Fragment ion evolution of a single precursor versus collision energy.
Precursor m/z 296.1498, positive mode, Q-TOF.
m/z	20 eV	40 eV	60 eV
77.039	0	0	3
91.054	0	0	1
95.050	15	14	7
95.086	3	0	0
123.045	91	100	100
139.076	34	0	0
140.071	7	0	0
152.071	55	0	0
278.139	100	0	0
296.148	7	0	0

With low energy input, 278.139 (C15H20NO4+) is the prominent product ion; with high energy input, 123.045 (C7H7O2+) is.
ADDUCT	[M+H]+
FORMULA	C15H21NO5
SMILES	c1(C)cc(C)c(C(=O)NCC(C(=O)O)C2CCOCC2)o1
